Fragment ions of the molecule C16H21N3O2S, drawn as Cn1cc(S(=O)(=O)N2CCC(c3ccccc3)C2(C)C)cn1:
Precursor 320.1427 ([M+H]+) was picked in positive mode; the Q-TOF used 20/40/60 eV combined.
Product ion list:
strong (>30%): 145.0071 174.0339
medium (5-30%): 91.0550 97.0402 117.0704 159.1174
weak (<5%): 81.0455 115.0550
